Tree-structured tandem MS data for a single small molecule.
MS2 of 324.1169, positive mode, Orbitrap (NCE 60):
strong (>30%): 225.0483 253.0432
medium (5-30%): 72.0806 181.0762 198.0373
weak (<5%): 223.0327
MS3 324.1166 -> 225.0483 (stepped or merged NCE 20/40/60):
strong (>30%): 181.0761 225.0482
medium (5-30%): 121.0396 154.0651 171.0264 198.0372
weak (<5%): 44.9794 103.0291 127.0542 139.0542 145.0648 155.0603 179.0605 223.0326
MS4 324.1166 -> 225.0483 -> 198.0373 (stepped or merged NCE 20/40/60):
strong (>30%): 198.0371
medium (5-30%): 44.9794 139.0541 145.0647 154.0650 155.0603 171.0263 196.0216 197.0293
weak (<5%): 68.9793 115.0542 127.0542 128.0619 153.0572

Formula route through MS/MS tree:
C18H18N3OS+ -(C5H9NO)-> C13H9N2S+ -(CHN)-> C12H8NS+
Adduct: [M+H]+
Formula: C18H17N3OS
Smiles: Nc1c(C(=O)N2CCCC2)sc2nc(-c3ccccc3)ccc12
